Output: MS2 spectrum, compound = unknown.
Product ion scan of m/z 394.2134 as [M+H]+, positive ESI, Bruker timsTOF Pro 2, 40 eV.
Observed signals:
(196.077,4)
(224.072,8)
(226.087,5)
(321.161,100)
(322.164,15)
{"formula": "C23H27N3O3", "smiles": "C1CCC(NC(=O)c2cncc(-c3ccc4c(c3)CCO4)c2)(C(=O)N(C)C)CC1"}
